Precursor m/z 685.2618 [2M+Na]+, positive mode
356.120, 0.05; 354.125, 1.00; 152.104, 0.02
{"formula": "C17H21N3O2S", "rdbe": "9", "groups": "urea, benzene ring", "smiles": "CN(CC1CCCOC1)C(=O)Nc1csnc1-c1ccccc1", "instrument": "Bruker timsTOF Pro 2", "collision_energy": "60 eV", "ccs": "244.2"}
